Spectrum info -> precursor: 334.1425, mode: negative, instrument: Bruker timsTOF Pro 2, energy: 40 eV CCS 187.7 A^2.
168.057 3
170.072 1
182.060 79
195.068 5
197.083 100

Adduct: [M-H]-
Formula: C17H17N7O
Fragments: 197.083 C11H9N4-, 195.068 C11H7N4-
Smiles: Cn1cncc1CC(=O)Nc1n[nH]c2c1c(-c1ccccc1)nn2C
